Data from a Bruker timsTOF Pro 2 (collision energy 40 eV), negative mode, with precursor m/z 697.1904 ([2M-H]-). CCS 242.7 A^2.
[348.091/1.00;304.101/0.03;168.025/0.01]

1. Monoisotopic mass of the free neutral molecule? 349.0984
2. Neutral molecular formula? C17H19NO5S
3. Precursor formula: C34H37N2O10S2-
4. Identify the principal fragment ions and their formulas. 348.091 C17H18NO5S-
5. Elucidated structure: COCc1cccc(NS(=O)(=O)c2ccc(CCC(=O)O)cc2)c1
